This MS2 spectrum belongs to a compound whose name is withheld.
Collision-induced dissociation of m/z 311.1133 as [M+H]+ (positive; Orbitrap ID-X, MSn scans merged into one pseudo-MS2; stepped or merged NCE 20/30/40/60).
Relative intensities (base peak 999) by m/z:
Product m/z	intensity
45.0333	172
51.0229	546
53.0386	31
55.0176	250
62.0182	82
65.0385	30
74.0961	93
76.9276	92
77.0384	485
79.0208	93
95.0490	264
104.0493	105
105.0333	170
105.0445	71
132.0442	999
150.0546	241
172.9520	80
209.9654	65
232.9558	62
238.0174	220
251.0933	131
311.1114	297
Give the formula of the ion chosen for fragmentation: C16H15N4O3+
Identify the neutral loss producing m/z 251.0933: C2H4O2
Hallmark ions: 77.0384 = phenyl
Which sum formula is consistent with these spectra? C16H14N4O3
Count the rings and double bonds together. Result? 12
Structure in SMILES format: COCC(=O)Nc1ccccc1-c1nc(-c2cccnc2)no1
